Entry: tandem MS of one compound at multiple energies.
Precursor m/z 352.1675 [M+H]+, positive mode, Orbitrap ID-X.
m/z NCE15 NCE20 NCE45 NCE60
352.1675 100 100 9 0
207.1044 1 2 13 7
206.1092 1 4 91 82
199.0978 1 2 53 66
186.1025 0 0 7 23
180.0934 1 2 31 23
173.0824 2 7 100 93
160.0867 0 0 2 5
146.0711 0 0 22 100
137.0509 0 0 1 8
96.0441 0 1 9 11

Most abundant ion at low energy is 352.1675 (C18H19FN7+); at high energy it is 146.0711 (C8H8N3+).
- Peak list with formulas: 207.1044 C10H12FN4+; 206.1092 C11H13FN3+; 199.0978 C11H11N4+; 186.1025 C11H12N3+; 180.0934 C9H11FN3+; 173.0824 C9H9N4+; 146.0711 C8H8N3+
- Provide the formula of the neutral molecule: C18H18FN7
- Write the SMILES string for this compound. Fc1c(C2CC2)ncnc1N1CCN(c2ncnc3cnccc23)CC1
